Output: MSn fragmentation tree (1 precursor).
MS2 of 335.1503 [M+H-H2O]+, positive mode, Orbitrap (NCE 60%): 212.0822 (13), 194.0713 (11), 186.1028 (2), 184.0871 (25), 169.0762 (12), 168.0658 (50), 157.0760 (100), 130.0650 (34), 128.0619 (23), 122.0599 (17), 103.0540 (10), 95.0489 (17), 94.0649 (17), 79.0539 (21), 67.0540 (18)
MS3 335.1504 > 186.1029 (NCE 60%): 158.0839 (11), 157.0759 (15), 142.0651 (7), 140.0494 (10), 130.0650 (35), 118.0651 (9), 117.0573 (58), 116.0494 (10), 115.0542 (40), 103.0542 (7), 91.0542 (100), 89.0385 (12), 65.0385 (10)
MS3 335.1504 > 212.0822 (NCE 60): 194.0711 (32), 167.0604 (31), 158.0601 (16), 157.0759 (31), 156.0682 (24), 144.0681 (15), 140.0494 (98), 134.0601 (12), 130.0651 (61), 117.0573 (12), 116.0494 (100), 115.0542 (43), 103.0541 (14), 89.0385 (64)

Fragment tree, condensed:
C19H19N4O2+ -(C8H7NO2)-> C11H12N3+
C19H19N4O2+ -(C7H9NO)-> C12H10N3O+
Question: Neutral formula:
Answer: C19H20N4O3
Question: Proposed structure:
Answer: O=C(NCC(O)c1ccc(-n2cccn2)cc1)c1noc2c1CCCC2
